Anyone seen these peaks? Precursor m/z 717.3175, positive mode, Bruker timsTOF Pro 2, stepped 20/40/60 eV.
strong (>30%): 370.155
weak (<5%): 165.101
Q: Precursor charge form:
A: [2M+Na]+
Q: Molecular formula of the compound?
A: C18H22FN3O3
Q: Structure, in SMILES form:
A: CCN1CCCN(C(=O)NC(C)c2cc3cccc(F)c3o2)CC1=O
Q: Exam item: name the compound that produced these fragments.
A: 4-ethyl-N-[1-(7-fluoro-1-benzofuran-2-yl)ethyl]-3-oxo-1,4-diazepane-1-carboxamide
